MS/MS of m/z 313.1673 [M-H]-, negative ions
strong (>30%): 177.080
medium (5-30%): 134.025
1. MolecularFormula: C17H22N4O2
2. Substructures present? amide, benzene ring
3. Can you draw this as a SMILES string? CC(C)C(=O)Nc1ccc(OCc2nnc(C3CC3)n2C)cc1
4. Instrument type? Bruker timsTOF Pro 2
5. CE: 20 eV
6. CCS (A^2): 177.3
